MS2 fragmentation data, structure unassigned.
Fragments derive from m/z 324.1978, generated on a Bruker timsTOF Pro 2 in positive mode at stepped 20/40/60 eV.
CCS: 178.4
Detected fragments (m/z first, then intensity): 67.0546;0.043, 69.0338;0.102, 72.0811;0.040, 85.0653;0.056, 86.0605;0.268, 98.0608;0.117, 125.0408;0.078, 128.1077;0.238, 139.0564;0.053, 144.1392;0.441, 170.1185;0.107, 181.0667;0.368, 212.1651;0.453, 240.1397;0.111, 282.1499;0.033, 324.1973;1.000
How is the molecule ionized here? [M+H]+
State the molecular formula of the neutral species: C18H26FNO3
Any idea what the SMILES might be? CC(C)N(C(=O)CCCOc1ccccc1F)C1CCOCC1
